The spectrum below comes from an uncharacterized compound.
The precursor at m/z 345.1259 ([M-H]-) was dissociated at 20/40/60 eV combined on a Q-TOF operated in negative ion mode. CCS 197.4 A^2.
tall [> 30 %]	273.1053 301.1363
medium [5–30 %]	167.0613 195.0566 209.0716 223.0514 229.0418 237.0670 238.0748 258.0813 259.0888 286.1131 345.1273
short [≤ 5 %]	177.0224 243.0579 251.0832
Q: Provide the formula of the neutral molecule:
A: C18H19FN2O4
Q: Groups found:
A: carboxylic acid, methoxy, benzene ring, pyrimidine, aryl fluoride
Q: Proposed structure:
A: COc1cc(F)c(C=Cc2ncc(C(=O)O)c(C(C)C)n2)cc1OC
